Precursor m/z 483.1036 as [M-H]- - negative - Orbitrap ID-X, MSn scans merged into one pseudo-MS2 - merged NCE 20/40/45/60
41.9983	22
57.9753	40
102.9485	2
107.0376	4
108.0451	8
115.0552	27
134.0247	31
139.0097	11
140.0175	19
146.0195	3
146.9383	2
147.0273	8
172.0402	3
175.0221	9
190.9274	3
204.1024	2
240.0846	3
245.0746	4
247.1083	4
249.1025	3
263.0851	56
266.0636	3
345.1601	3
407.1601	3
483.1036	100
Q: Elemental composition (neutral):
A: C24H24N2O5S2
Q: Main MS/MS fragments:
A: 263.0851 C13H15N2O2S-; 175.0221 C10H7OS-; 140.0175 C6H6NOS-; 139.0097 C6H5NOS-; 134.0247 C7H4NO2-; 115.0552 C9H7-; 57.9753 CNS-; 41.9983 CNO-
Q: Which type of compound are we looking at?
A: Benzene and substituted derivatives / Benzoic acids and derivatives
Q: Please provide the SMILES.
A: Cc1ccc(C=C2SC(=S)N(CCCCCC(=O)Nc3ccc(C(=O)O)c(O)c3)C2=O)cc1
